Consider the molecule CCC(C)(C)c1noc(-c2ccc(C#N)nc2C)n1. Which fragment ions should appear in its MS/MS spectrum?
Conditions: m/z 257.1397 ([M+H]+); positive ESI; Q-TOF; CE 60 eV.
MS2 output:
145.0410 : 8 "C8H5N2O+"; 142.0417 : 4 "C8H4N3+"; 127.0301 : 5;
118.0296 : 16; 117.0457 : 100 "C7H5N2+"; 116.0373 : 6 "C7H4N2+";
115.0300 : 7 "C7H3N2+"; 100.0187 : 5 "C7H2N+"; 90.0344 : 85 "C6H4N+";
88.0188 : 3 "C6H2N+"
